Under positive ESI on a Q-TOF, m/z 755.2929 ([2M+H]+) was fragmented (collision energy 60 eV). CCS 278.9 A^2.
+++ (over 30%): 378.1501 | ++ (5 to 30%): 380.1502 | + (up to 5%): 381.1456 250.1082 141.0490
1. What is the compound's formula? C19H19N7S
2. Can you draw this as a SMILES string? c1ccc(-c2nnc3ccc(N4CCCN(c5nccs5)CC4)nn23)cc1
3. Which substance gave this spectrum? 1-{3-phenyl-[1,2,4]triazolo[4,3-b]pyridazin-6-yl}-4-(1,3-thiazol-2-yl)-1,4-diazepane
